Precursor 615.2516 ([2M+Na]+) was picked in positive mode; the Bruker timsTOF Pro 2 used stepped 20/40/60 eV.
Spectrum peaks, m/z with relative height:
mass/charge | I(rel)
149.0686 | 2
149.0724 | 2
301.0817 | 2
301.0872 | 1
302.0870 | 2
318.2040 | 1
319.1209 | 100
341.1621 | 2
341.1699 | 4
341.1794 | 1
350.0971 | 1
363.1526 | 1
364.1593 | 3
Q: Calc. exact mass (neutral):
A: 296.1307
Q: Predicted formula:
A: C13H20N4O2S
Q: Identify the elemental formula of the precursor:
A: C26H40N8NaO4S2+
Q: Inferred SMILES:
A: CCn1cc(S(=O)(=O)NC(C#N)C2CCCCC2)cn1
Q: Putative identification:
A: N-[cyano(cyclohexyl)methyl]-1-ethyl-1H-pyrazole-4-sulfonamide
